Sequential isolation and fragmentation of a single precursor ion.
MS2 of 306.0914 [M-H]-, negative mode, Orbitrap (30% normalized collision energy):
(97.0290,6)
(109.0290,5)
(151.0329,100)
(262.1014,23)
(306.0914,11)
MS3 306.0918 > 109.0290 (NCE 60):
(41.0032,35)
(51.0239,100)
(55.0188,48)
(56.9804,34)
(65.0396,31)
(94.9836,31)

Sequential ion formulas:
C14H16N3O3S- -(C8H11N3OS)-> C6H5O2-
1. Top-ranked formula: C14H17N3O3S
2. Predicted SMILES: C(=O)(O)CC1CCN(C(=O)c2cc3c(C)nn(C)c3s2)C1
